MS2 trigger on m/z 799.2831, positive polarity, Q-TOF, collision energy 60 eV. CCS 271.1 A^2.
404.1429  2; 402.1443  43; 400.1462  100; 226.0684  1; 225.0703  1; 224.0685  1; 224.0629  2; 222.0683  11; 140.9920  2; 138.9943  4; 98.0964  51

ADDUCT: [2M+H]+
NEUTRAL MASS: 399.1383
FORMULA: C18H26ClN3O3S
FRAGMENTS: 222.0683 C12H13ClNO+; 138.9943 C7H4ClO+; 98.0964 C6H12N+
RDBE: 7
SMILES: CN1CCC(NS(=O)(=O)C2CCCN(C(=O)c3cccc(Cl)c3)C2)CC1
